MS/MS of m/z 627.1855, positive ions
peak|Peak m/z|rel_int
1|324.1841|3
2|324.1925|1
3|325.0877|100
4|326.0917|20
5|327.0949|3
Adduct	[2M+Na]+
Neutral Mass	302.0979
Formula	C15H12F2N4O
Fragments	325.0877 C15H12F2N4NaO+
Instrument	Bruker timsTOF Pro 2
Collision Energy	40 eV
Ccs	237.4
